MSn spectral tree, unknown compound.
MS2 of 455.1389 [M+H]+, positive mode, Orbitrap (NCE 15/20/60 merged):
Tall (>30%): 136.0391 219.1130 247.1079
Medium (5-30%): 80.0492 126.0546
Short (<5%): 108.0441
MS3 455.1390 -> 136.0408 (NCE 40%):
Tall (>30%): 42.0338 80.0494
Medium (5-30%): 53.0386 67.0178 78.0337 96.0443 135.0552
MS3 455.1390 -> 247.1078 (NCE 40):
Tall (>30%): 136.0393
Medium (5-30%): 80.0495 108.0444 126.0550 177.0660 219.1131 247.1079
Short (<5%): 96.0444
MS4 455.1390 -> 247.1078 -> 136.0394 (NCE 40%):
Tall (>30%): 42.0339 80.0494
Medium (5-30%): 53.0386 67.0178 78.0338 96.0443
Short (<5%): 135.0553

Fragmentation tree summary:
C22H23N4O5S+ -(C9H8N2O2S)-> C13H15N2O3+ -(C6H9NO)-> C7H6NO2+
Formula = C22H22N4O5S
Smiles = O=C(Nc1nc2cc3c(cc2s1)OCCO3)C1CCCCN1C(=O)c1ccn(C)c(=O)c1
